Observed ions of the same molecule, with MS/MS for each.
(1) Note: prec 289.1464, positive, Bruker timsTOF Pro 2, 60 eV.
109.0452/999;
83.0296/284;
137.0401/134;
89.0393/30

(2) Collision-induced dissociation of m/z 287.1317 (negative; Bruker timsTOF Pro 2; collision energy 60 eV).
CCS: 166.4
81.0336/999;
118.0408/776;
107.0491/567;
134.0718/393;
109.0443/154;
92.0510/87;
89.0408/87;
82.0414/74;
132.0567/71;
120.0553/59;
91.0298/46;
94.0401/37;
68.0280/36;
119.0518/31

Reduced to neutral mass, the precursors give 288.1391 from 289.1464 as [M+H]+, 288.1390 from 287.1317 as [M-H]-.
1. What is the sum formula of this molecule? C15H17FN4O
2. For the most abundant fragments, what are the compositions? from the [M+H]+ precursor, 137.0401 C8H6FO+; 109.0452 C7H6F+
3. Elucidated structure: Cc1cc(F)ccc1C(=O)N1CCCCC1c1nc[nH]n1
